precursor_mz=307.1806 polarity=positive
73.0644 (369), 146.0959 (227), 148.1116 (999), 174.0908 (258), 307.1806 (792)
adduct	[M+H-H2O]+
neutral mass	324.1838
formula	C20H24N2O2
precursor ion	C20H23N2O+
smiles	C1CC(c2ccccc2)CN1C(=O)NCc1ccc(C(C)O)cc1
instrument	Orbitrap ID-X
collision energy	NCE 20%
